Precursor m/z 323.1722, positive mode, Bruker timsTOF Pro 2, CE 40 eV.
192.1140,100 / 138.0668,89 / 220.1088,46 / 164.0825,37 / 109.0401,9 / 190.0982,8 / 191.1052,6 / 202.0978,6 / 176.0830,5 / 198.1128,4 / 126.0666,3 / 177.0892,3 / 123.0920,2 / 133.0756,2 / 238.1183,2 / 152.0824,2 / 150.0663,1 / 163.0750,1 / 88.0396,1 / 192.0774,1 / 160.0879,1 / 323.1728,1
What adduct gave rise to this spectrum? [M+H]+. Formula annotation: C15H22N4O4. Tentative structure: COc1ccnc(N2CCC(C(=O)N(C)CCC(=O)O)CC2)n1.
